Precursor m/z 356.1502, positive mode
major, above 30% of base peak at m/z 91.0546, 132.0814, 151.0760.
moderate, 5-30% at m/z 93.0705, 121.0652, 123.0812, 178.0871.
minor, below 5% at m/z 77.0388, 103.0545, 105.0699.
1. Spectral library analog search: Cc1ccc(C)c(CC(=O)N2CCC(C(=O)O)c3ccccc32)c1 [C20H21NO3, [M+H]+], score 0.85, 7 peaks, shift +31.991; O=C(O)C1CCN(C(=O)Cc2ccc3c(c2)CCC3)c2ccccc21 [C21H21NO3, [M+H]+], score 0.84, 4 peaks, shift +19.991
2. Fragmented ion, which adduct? [M+H]+
3. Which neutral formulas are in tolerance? C16H17F4N5 (+2.6 ppm), C20H21NO5 (+2.7 ppm), C10H19F2N7O5 (+3.8 ppm); 60 CHNOPSFCl formulas within 10 ppm
4. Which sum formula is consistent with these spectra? C20H21NO5
5. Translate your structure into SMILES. COc1cccc(OC)c1CC(=O)N1CCc2ccccc2C1C(=O)O
6. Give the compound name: 2-[2-(2,6-dimethoxyphenyl)acetyl]-1,2,3,4-tetrahydroisoquinoline-1-carboxylic acid
7. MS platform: Bruker timsTOF Pro 2
8. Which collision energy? 40 eV
9. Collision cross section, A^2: 180.2
